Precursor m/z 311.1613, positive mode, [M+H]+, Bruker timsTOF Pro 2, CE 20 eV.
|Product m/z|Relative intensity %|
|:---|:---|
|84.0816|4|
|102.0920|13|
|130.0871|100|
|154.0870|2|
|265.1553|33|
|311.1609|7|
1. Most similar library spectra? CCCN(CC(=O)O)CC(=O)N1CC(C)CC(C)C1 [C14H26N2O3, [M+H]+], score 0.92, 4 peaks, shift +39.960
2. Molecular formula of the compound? C15H22N2O5
3. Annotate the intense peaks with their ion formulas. 265.1553 C14H21N2O3+; 130.0871 C6H12NO2+; 102.0920 C5H12NO+; 84.0816 C5H10N+
4. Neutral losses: CH2O2 (formic acid (or H2O + CO)) to 265.1553
5. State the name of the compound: 2-({[(3,5-dimethoxyphenyl)carbamoyl]methyl}(methyl)amino)butanoic acid
6. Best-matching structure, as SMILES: OC(=O)C(CC)N(C)CC(=O)Nc1cc(OC)cc(OC)c1
